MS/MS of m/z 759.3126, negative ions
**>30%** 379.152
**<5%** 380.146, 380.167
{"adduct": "[2M-H]-", "neutral_mass": "380.1597", "formula": "C19H20N6O3", "fragments": "379.152 C19H19N6O3-", "instrument": "Bruker timsTOF Pro 2", "collision_energy": "40 eV", "ccs": "281.6"}
